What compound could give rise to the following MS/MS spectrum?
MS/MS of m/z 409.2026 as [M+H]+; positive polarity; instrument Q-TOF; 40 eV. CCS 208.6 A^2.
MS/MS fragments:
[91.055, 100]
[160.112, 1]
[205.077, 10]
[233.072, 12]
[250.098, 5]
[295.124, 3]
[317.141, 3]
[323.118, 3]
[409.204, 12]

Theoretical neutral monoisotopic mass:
408.1950
What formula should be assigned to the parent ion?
C26H25N4O+
Assign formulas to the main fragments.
250.098 C15H12N3O+; 233.072 C15H9N2O+; 205.077 C14H9N2+; 91.055 C7H7+
Which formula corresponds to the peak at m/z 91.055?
C7H7+
Assign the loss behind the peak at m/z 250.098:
C11H13N
Substructure-indicative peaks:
91.055 = benzyl/tropylium
Formula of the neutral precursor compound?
C26H24N4O
Rings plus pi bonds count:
17
Annotated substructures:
amide; tertiary amine; benzene ring; pyridine; pyrrolidine
Canonical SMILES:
O=C(NC1CCN(Cc2ccccc2)C1)c1cc(-c2cccnc2)nc2ccccc12
